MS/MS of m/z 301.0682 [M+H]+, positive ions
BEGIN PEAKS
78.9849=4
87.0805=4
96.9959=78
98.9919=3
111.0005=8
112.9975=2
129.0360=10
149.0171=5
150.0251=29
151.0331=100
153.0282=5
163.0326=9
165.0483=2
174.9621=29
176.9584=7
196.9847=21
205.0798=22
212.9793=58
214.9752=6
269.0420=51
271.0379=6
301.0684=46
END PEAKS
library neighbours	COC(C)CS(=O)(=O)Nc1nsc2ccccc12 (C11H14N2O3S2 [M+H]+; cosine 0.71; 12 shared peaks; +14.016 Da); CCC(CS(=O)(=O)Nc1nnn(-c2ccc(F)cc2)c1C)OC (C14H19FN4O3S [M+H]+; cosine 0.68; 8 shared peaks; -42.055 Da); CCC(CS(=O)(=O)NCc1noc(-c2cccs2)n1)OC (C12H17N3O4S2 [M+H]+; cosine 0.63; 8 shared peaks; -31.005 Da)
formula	C12H16N2O3S2
precursor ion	C12H17N2O3S2+
groups	methoxy; sulfonamide; benzene ring
smiles	c1(NS(=O)(=O)CC(CC)OC)nsc2ccccc12
instrument	Bruker timsTOF Pro 2
collision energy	20 eV
ccs	162.6
